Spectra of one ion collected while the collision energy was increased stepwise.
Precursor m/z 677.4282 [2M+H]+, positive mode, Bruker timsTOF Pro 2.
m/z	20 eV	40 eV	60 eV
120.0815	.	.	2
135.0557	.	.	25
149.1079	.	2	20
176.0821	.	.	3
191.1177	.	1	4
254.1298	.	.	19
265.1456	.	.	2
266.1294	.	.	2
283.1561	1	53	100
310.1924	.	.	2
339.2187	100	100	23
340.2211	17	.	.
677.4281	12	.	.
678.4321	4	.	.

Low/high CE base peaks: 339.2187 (C20H27N4O+) / 283.1561 (C16H19N4O+).
1. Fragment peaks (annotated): 339.2187 C20H27N4O+; 283.1561 C16H19N4O+; 254.1298 C15H16N3O+; 149.1079 C9H13N2+; 135.0557 C7H7N2O+
2. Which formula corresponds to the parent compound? C20H26N4O
3. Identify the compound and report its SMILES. CC(C)(C)n1nc(C(=O)Nc2ccc3c(c2)CNCC3)cc1C1CC1
